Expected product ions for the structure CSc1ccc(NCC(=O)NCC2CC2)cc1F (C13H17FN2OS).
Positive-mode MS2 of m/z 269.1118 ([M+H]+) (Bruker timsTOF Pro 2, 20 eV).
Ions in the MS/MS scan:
72.0811  50, 100.0759  186, 157.0366  20, 170.0443  999, 172.0410  63, 214.0577  32, 224.0913  33, 269.1122  84
Collision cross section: 167.3
